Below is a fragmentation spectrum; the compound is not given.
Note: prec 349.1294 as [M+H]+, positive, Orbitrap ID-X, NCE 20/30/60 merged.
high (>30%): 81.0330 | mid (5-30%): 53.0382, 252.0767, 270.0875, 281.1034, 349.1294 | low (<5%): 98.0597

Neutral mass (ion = [M+H]+): 349.1294 - 1.0073 = 348.1221 Da.
44 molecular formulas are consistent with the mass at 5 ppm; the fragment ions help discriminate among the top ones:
C11H17F5N4O3 +0.1 ppm, 100%
C19H16N4O3 -0.3 ppm, 100%
C11H20N6O5S +1.5 ppm, 100%
C14H17ClN8O +2.1 ppm, 100%
Candidate C19H16N4O3 preferred (-0.3 ppm, RDBE 14); candidates such as C11H17F5N4O3 achieve the same coverage only with more heteroatom kinds.
Observed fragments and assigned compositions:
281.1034 C15H13N4O2+, loss of C4H4O
252.0767 C14H10N3O2+, loss of C5H7NO
81.0330 C5H5O+, loss of C14H12N4O2
53.0382 C4H5+, loss of C15H12N4O3
Fragment-to-structure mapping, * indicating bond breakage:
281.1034 *CNC(=O)c1c[nH]c2c(c(C)nn2-c2ccccc2)c1=O
252.0767 *C(=O)c1c[nH]c2c(c(C)nn2-c2ccccc2)c1=O
81.0330 *Cc1ccco1
What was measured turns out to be Cc1nn(-c2ccccc2)c2[nH]cc(C(=O)NCc3ccco3)c(=O)c12, i.e. C19H16N4O3.
